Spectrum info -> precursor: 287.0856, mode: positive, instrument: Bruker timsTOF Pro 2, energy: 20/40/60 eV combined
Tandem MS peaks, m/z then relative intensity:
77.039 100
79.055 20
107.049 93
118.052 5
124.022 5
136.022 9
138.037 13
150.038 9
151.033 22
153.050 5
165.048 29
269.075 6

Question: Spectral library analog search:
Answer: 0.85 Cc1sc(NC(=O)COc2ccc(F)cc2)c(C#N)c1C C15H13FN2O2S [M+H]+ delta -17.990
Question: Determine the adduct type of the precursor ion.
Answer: [M+H]+
Question: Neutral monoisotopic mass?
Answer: 286.0776
Question: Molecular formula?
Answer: C15H14N2O2S
Question: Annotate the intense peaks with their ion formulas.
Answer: 165.048 C8H9N2S+, 107.049 C7H7O+, 77.039 C6H5+
Question: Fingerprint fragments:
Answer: 77.039 = phenyl
Question: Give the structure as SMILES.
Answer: Cc1sc(NC(=O)COc2ccccc2)c(C#N)c1C
Question: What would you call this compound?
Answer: N-(3-cyano-4,5-dimethylthiophen-2-yl)-2-phenoxyacetamide
